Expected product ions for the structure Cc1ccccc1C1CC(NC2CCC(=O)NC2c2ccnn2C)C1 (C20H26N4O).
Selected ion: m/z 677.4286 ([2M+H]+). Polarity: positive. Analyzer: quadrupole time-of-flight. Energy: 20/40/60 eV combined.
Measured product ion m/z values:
5–30 %: 91.055 [C7H7+]; 105.072 [C8H9+]; 117.070 [C9H9+]; 143.085 [C11H11+]; 145.102 [C11H13+]; 145.105; 150.104 [C8H12N3+]; 195.124 [C9H15N4O+]; 322.192 [C20H24N3O+]
> 30 %: 178.097 [C9H12N3O+]; 190.099 [C10H12N3O+]; 339.217 [C20H27N4O+]
Ion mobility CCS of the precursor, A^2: 273.0
